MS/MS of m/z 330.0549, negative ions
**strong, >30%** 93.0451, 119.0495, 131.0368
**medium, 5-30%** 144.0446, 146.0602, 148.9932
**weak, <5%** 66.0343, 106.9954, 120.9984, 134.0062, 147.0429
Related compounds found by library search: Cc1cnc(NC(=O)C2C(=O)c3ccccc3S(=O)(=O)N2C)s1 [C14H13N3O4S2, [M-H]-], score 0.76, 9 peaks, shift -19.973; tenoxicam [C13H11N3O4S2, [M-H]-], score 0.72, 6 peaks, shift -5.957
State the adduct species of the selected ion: [M-H]-
Chemical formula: C15H13N3O4S
Compound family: Organoheterocyclic compounds > Benzothiazines
Write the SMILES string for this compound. CN1C(C(=O)Nc2ccccn2)=C(O)c2ccccc2S1(=O)=O
Name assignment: piroxicam
Which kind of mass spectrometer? Orbitrap ID-X
Energy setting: NCE 60
